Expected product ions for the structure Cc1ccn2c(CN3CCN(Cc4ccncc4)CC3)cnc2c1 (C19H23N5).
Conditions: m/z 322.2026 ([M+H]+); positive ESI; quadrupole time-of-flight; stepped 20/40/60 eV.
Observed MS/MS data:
5-30%:
147.0923 [C9H11N2+] 92.0498 [C6H6N+] 190.1345 [C11H16N3+] 135.0926 [C8H11N2+] 98.0842 [C5H10N2+] 70.0655 [C4H8N+] 150.1031 [C8H12N3+]
>30%:
322.2029 [C19H24N5+] 133.0768 [C8H9N2+] 177.1268 [C10H15N3+] 145.0768 [C9H9N2+]
CCS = 186.8
